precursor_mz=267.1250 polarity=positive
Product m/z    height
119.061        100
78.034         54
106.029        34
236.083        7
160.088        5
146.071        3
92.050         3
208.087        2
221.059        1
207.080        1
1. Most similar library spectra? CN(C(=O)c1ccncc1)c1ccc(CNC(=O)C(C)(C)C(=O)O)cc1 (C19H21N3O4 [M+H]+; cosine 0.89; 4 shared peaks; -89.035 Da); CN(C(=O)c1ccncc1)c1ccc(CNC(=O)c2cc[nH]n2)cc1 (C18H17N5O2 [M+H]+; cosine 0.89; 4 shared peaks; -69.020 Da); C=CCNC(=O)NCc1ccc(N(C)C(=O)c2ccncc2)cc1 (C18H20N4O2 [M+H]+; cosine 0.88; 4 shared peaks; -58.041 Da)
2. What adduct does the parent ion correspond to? [M+H]+
3. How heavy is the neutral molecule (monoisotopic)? 266.1168
4. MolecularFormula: C15H14N4O
5. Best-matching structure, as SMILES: CN(C(=O)c1cccnc1)c1nc2ccccc2n1C
6. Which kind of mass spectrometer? Bruker timsTOF Pro 2
7. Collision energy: 40 eV
8. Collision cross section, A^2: 160.6
